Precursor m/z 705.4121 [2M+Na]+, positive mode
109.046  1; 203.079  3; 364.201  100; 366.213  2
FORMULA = C20H27N3O2
RDBE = 9
GROUPS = lactam; urea; benzene ring
SMILES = O=C(NCCC1Cc2ccccc2C1)NCC1CC(=O)N(C2CC2)C1
NAME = 1-[(1-cyclopropyl-5-oxopyrrolidin-3-yl)methyl]-3-[2-(2,3-dihydro-1H-inden-2-yl)ethyl]urea
INSTRUMENT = Bruker timsTOF Pro 2
COLLISION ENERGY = 60 eV
CCS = 261.6
